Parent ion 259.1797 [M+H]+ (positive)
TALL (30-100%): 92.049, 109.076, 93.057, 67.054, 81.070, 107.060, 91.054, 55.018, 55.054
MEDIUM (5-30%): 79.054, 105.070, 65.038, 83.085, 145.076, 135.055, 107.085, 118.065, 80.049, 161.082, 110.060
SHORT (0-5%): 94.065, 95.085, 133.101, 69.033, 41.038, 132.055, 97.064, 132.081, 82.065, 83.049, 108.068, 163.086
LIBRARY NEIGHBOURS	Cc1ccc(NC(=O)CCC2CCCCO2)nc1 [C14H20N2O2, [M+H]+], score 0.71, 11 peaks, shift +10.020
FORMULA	C16H22N2O
FRAGMENTS	109.076 C6H9N2+, 93.057 C6H7N+, 92.049 C6H6N+
SMILES	O=C(NCc1cccnc1)C1CC1C1CCCCC1
INSTRUMENT	Orbitrap ID-X
COLLISION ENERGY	NCE 60%
